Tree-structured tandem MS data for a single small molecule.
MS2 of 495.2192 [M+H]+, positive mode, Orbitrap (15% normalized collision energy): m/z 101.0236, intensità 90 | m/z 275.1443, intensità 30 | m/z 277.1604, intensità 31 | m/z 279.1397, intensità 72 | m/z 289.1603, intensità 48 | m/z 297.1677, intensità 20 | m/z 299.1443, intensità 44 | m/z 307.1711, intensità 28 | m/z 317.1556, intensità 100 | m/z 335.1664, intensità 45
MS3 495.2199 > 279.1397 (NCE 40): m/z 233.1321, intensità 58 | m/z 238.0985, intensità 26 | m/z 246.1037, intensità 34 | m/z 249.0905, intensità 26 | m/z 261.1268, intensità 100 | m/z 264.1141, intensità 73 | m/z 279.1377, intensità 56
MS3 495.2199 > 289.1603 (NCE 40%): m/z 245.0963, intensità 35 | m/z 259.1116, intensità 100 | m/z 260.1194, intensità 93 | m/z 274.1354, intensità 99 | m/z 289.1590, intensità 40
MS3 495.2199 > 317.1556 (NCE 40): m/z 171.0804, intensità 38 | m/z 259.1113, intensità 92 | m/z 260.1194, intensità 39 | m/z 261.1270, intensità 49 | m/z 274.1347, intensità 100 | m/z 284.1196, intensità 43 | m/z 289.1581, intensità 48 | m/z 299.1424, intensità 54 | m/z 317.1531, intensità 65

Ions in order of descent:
C26H33F2O7+ -(C8H11FO5)-> C18H22FO2+
C26H33F2O7+ -(C10H10O3)-> C16H23F2O4+
FORMULA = C26H32F2O7
CLASS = Pregnane steroids
SMILES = CC(=O)OCC(=O)C1(OC(C)=O)C(C)CC2C3CC(F)C4=CC(=O)C=CC4(C)C3(F)C(O)CC21C
NAME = Diflorasone diacetate
